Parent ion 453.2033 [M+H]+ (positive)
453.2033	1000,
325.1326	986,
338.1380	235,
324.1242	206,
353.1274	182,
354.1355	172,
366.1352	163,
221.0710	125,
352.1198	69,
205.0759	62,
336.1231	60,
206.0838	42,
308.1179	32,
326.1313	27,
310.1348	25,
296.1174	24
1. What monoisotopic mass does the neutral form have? 452.1961
2. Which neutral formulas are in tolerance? C26H24N6O2 (-0.1 ppm), C11H34ClN10O3PS (-0.4 ppm), C16H36ClF2N4O2PS (+1.6 ppm), C16H30FN6O6P (+2.6 ppm), C21H32F3O5P (+4.6 ppm); 106 CHNOPSFCl formulas within 5 ppm
3. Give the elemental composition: C26H24N6O2
4. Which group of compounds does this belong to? Organoheterocyclic compounds > Diazanaphthalenes > Benzodiazines
5. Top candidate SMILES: CC(C)NC(=O)COc1cccc(-c2nc(Nc3ccc4[nH]ncc4c3)c3ccccc3n2)c1
6. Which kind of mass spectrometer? Orbitrap ID-X
7. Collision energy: merged NCE 20/60
